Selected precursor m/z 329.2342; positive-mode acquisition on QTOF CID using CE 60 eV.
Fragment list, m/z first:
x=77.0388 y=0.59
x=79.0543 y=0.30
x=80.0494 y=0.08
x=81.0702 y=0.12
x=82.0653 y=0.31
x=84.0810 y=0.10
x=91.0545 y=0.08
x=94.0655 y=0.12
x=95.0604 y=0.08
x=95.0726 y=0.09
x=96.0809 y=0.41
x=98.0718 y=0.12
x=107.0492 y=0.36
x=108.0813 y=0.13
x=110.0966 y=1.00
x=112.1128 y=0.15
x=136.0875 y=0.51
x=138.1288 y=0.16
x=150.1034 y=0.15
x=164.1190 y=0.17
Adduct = [M+H]+
Formula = C19H28N4O
Smiles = c1ccc(OCCCN2CCCC(Cn3nc(C)nc3C)C2)cc1
